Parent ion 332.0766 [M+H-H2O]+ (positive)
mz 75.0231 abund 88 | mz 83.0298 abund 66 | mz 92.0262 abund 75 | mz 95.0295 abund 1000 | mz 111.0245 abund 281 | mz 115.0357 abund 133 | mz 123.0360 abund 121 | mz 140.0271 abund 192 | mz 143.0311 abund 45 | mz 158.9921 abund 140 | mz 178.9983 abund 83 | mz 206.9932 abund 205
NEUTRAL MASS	349.0796
CANDIDATE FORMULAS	C14H17F2NO5S (+1.0 ppm), C8H21FN5O3PS2 (-2.5 ppm), C13H16FNO9 (-2.9 ppm), C9H21ClFN5O2S2 (-3.0 ppm), C17H17ClFN3S (-4.8 ppm); 96 CHNOPSFCl formulas within 10 ppm
FORMULA	C14H17F2NO5S
FRAGMENTS	206.9932 C7H5F2O3S+, 115.0357 C6H5F2+, 95.0295 C6H4F+
RDBE	6
GROUPS	carboxylic acid, sulfonamide, benzene ring
SMILES	O=C(O)C1CCCC(NS(=O)(=O)c2ccccc2OC(F)F)C1
NAME	rac-(1R,3S)-3-[2-(difluoromethoxy)benzenesulfonamido]cyclohexane-1-carboxylic acid
INSTRUMENT	Bruker timsTOF Pro 2
COLLISION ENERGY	40 eV
CCS	162.8
